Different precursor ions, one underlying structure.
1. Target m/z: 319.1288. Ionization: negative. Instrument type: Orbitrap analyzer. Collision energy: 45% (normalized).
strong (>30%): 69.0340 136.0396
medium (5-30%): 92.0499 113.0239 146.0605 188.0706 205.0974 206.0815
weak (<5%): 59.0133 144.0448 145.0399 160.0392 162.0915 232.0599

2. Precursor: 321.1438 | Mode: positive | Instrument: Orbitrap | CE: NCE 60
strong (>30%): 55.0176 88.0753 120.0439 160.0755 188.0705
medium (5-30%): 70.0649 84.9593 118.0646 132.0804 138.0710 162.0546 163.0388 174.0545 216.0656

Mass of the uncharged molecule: 320.1361 from 319.1288 as [M-H]-, 320.1365 from 321.1438 as [M+H]+.
{"formula": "C16H20N2O5", "fragments": "from the [M+H]+ precursor, 188.0705 C11H10NO2+; 160.0755 C10H10NO+; 120.0439 C7H6NO+; 88.0753 C4H10NO+; 55.0176 C3H3O+", "smiles": "O=C(O)CCCC(=O)Nc1ccccc1C(=O)N1CCOCC1"}
